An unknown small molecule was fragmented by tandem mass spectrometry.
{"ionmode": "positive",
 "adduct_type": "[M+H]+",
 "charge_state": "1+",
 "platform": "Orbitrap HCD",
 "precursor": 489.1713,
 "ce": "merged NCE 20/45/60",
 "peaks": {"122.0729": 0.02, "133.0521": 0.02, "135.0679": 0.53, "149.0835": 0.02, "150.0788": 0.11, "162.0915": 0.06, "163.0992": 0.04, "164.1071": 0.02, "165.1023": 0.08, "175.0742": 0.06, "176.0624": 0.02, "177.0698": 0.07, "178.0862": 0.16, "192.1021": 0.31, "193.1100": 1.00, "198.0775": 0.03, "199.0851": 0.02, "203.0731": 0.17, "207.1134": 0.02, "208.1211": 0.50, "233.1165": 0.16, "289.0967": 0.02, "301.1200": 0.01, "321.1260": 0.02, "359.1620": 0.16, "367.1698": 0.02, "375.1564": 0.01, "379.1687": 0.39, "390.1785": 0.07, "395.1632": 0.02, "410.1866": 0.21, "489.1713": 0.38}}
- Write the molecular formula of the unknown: C22H25FN6O4S
- Canonical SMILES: COc1cc(N2CCOCC2)ccc1Nc1ncc(F)c(Nc2ccccc2NS(C)(=O)=O)n1
